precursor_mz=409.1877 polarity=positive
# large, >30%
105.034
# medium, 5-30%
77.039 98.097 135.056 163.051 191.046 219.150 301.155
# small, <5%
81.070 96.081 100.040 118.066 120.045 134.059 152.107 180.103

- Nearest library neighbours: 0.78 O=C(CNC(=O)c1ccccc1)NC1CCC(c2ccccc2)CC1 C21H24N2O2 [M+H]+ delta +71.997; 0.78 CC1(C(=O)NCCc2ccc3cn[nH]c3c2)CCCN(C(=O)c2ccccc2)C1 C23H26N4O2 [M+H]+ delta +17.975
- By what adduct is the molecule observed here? [M+H]+
- Give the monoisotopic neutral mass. 408.1798
- Which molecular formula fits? C22H24N4O4
- What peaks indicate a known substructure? 105.034 = benzoyl; 77.039 = phenyl
- How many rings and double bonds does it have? 13
- Title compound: N-[(1-{3-[3-(furan-3-yl)-1,2,4-oxadiazol-5-yl]propanoyl}piperidin-3-yl)methyl]benzamide
- Which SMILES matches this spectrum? O=C(NCC1CCCN(C(=O)CCc2nc(-c3ccoc3)no2)C1)c1ccccc1
- Which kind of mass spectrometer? Bruker timsTOF Pro 2
- Energy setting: 40 eV
- Collision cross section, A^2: 188.7
